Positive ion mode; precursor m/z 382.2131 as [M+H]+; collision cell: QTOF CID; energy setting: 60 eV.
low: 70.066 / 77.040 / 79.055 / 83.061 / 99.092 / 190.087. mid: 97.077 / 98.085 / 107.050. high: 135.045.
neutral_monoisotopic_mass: 381.2052
Can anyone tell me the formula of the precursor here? C22H28N3O3+
Main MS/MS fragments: 190.087 C11H12NO2+, 135.045 C8H7O2+, 107.050 C7H7O+, 99.092 C5H11N2+, 98.085 C5H10N2+, 97.077 C5H9N2+, 77.040 C6H5+
Interpret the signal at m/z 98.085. C5H10N2+
Which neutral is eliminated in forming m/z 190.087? C11H16N2O
Do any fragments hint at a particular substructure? 77.040 = phenyl
What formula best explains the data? C22H27N3O3
What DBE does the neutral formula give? 11
Anyone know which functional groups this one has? carboxylic acid, amide, tertiary amine, benzene ring, piperazine
What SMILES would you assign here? Cc1cccc(C)c1NC(=O)CN1CCN(Cc2cccc(C(=O)O)c2)CC1
